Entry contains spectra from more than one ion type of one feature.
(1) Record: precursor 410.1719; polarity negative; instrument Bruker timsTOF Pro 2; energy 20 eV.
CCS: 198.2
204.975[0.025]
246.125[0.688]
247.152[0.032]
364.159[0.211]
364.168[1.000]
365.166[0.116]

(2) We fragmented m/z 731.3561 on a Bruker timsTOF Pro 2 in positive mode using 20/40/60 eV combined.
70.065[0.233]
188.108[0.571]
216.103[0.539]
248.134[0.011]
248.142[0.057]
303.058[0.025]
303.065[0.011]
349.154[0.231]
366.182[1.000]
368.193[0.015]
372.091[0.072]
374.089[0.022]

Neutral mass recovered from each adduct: 365.1737 from 410.1719 as [M+HCOO]-, 365.1744 from 731.3561 as [2M+H]+.
Candidate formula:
C21H23N3O3
Product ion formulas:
from the [2M+H]+ precursor, 366.182 C21H24N3O3+, 349.154 C21H21N2O3+, 216.103 C13H14NO2+, 188.108 C12H14NO+, 70.065 C4H8N+
Library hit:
N-[(4-carbamoylphenyl)methyl]-1-(2-phenylacetyl)pyrrolidine-2-carboxamide
Identify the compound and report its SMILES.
C(NC(=O)C1CCCN1C(=O)Cc1ccccc1)c1ccc(C(N)=O)cc1
